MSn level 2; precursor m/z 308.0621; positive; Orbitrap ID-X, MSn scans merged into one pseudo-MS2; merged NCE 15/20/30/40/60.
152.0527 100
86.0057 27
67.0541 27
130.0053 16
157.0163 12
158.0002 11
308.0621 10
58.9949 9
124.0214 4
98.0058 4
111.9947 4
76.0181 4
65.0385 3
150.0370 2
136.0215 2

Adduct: [M+H]+
Candidate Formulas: C14H14ClN3OS (+0.7 ppm), C9H17ClF2NO4P (-1.2 ppm), C11H12ClF6N (-4.6 ppm); 31 CHNOPSFCl formulas within 5 ppm
Formula: C14H14ClN3OS
Name: 3-chloro-N-[1-(1,3-thiazol-2-yl)cyclopentyl]pyridine-2-carboxamide
Smiles: C1CCC(NC(=O)c2ncccc2Cl)(c2nccs2)C1
